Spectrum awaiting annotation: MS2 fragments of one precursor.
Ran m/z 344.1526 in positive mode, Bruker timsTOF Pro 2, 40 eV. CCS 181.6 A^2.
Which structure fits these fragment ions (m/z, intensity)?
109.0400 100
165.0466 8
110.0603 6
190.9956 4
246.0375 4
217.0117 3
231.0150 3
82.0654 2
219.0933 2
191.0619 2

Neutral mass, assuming [M+H]+: 344.1526 - 1.0073 = 343.1453 Da.
Formula: C17H18FN5O2, +2.5 ppm, RDBE 11 (one of 51 candidates at 10 ppm).
Going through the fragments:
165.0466 C8H6FN2O+, loss of C9H13N3O
110.0603 C6H8NO+, loss of C11H11FN4O
109.0400 C5H5N2O+, loss of C12H14FN3O
Top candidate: N-[1-(4-fluoro-1,3-benzoxazol-2-yl)piperidin-4-yl]-1-methyl-1H-pyrazole-4-carboxamide, C17H18FN5O2, SMILES Cn1cc(C(=O)NC2CCN(c3nc4c(F)cccc4o3)CC2)cn1
